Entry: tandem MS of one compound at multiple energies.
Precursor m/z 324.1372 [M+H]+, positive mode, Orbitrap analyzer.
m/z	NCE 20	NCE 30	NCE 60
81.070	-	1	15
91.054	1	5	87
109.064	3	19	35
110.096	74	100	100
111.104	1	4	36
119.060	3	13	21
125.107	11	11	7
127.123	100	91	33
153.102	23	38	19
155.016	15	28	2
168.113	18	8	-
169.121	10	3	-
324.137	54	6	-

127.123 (C7H15N2+) rules the low-energy spectrum, and 110.096 (C7H12N+) rules the high-energy one.
{"fragments": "169.121 C8H15N3O+; 168.113 C8H14N3O+; 155.016 C7H7O2S+; 153.102 C8H13N2O+; 127.123 C7H15N2+; 125.107 C7H13N2+; 119.060 C7H7N2+; 111.104 C7H13N+", "formula": "C15H21N3O3S", "class": "Benzenoids > Benzene and substituted derivatives > Benzenesulfonamides", "smiles": "C1CCC2CN(NC(=O)NS(=O)(=O)c3ccc(C)cc3)CC12", "name": "gliclazide"}
